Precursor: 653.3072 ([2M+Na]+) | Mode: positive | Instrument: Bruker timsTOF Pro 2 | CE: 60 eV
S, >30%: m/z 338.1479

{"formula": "C17H21N3O3", "fragments": "338.1479 C17H21N3NaO3+"}
